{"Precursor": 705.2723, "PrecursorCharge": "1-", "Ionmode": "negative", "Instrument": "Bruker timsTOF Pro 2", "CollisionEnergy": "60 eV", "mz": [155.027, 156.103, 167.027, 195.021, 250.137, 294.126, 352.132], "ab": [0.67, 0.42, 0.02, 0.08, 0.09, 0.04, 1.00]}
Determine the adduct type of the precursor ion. [2M-H]-. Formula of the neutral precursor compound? C18H24ClNO4. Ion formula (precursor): C36H47Cl2N2O8-. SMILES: c1(Cl)c(C)cc(OCC(=O)N2CCCC(CCC(=O)O)C2)cc1C.
